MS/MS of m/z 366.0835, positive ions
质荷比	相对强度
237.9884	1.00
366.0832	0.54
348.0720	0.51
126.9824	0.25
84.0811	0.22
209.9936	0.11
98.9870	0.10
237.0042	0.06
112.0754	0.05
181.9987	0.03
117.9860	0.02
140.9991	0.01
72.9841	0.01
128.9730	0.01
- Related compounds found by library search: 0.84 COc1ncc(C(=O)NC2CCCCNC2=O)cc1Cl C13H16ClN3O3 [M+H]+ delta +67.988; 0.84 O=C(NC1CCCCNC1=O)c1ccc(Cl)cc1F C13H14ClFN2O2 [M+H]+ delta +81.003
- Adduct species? [M+H]+
- What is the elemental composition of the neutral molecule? C14H15ClF3N3O3
- MS2 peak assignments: 348.0720 C14H14ClF3N3O2+, 237.9884 C8H4ClF3NO2+, 237.0042 C8H5ClF3N2O+, 209.9936 C7H4ClF3NO+, 84.0811 C5H10N+
- Give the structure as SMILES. O=C(NC1CCCCNC1=O)c1cnc(OCC(F)(F)F)c(Cl)c1
- MS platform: Bruker timsTOF Pro 2
- CE: stepped 20/40/60 eV
- Collision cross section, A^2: 244.7
